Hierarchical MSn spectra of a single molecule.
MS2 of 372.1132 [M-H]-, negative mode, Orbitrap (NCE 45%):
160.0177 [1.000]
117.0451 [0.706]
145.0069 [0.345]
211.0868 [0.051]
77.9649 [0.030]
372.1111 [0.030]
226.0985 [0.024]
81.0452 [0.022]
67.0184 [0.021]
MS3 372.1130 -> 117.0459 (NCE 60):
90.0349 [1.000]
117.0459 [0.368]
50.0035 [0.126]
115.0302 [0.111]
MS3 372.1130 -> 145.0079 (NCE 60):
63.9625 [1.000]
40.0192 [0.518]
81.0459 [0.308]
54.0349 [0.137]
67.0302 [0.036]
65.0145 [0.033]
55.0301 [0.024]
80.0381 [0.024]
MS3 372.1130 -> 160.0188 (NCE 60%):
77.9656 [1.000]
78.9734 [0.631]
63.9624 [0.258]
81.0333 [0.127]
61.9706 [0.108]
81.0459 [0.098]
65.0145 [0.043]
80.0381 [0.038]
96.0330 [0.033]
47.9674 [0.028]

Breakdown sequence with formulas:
C17H18N5O3S- -(C10H13N3O3S)-> C7H5N2-
C17H18N5O3S- -(C13H13N3O)-> C4H5N2O2S-
C17H18N5O3S- -(C13H12N2O)-> C4H6N3O2S-
Best-fit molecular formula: C17H19N5O3S
What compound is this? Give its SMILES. Cn1cnc(S(=O)(=O)N2CCC(C(=O)Nc3cccc(C#N)c3)CC2)c1
